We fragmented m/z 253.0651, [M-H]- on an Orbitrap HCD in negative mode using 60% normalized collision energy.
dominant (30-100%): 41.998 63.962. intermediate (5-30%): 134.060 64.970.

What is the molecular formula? C11H14N2O3S. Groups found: amide; sulfonamide; benzene ring. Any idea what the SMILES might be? NC(=O)c1cc(S(=O)(=O)NC2CC2)ccc1C.
